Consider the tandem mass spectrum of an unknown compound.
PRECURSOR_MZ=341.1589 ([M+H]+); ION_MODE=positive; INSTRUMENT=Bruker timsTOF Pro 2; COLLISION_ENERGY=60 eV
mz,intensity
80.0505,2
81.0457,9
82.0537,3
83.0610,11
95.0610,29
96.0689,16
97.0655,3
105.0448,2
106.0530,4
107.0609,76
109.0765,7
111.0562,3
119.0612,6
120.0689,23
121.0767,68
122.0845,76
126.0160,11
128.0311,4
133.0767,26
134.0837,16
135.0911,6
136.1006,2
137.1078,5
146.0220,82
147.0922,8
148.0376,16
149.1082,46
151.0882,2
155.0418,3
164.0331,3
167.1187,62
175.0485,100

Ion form [M+H]+; neutral M computed as 341.1589 - 1.0073 = 340.1516.
Accurate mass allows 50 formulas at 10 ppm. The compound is C16H19F3N4O (+1.6 ppm, 8 rings plus double bonds).
What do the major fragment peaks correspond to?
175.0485 C7H6F3N2+, loss of C9H14N2O
167.1187 C9H15N2O+, loss of C7H5F3N2
146.0220 C6H3F3N+, loss of C10H17N3O
134.0837 C8H10N2+, loss of C8H10F3N2O
107.0609 C6H7N2+, loss of C10H13F3N2O
Substructures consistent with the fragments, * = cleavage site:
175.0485 *CNc1ccc(C(F)(F)F)cn1
167.1187 *C1CCCOC1c1nccn1C
146.0220 *c1ccc(C(F)(F)F)cn1
107.0609 *CNc1ccc(*)cn1
Everything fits N(CC1CCCOC1c1nccn1C)c1ccc(C(F)(F)F)cn1, a C16H19F3N4O molecule.
